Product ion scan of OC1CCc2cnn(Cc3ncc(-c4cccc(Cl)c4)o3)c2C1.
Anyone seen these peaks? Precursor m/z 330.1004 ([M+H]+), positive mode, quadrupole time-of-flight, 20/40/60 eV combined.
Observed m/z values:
101.0389 9
102.0467 18
110.9999 4 C6H4Cl+
137.0156 100
138.9969 10
192.0218 91 C10H7ClNO+
312.0900 3 C17H15ClN3O+
330.1007 30 C17H17ClN3O2+
